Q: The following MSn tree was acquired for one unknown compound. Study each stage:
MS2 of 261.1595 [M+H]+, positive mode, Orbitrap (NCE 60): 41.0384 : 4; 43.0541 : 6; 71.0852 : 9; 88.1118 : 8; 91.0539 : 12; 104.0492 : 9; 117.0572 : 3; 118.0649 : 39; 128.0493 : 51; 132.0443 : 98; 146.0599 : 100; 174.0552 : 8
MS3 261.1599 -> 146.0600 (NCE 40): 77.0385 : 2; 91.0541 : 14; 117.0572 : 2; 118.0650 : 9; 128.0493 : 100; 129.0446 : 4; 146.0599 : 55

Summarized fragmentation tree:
C15H21N2O2+ -(C6H13NO)-> C9H8NO+
{"formula": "C15H20N2O2", "class": "Indolyl carboxylic acids and derivatives", "smiles": "CC(C)CCNC(C(=O)O)c1c[nH]c2ccccc12"}
